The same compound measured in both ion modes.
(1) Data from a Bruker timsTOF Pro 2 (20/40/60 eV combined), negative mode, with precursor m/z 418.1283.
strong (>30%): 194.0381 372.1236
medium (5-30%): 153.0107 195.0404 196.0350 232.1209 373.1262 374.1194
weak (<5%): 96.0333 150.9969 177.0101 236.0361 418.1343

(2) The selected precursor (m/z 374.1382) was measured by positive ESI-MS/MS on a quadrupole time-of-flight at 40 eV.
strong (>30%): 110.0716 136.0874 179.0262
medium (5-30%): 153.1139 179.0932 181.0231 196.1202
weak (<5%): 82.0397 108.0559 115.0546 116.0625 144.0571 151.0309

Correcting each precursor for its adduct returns 373.1301 from 418.1283 as [M+HCOO]-; 373.1309 from 374.1382 as [M+H]+.
{"formula": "C18H20ClN5O2", "fragments": "from the [M+HCOO]- precursor, 372.1236 C18H19ClN5O2-, 194.0381 C10H9ClNO-, 153.0107 C8H6ClO-", "smiles": "CC(NC(=O)NC(C)c1nnc2n1CCC2)c1cc2cc(Cl)ccc2o1"}
